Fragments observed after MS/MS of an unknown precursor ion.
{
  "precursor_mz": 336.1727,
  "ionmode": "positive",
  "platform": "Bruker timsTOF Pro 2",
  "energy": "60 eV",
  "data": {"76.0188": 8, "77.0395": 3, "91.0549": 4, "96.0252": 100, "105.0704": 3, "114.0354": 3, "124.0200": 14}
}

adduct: [M+H]+
formula: C17H22FN3O3
smiles: NC(=O)C1CCOC1CC1CCN(C(=O)c2ccc(F)cn2)CC1
